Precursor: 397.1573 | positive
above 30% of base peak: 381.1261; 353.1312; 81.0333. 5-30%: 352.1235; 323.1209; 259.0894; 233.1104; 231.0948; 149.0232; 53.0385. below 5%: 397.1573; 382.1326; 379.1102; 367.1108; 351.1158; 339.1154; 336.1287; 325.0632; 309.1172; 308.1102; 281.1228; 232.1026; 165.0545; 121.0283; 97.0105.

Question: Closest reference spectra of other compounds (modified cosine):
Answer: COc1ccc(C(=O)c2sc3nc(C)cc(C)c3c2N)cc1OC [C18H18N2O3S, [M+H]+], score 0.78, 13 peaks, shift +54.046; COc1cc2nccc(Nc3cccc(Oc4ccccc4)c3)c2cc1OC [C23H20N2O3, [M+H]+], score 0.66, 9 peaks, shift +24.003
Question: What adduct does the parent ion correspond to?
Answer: [M+H]+
Question: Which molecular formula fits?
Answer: C22H24N2O3S
Question: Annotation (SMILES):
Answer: CCC1CCc2nc3sc(C(=O)c4cc(OC)ccc4OC)c(N)c3cc2C1
Question: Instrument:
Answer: Orbitrap ID-X
Question: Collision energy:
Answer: NCE 60
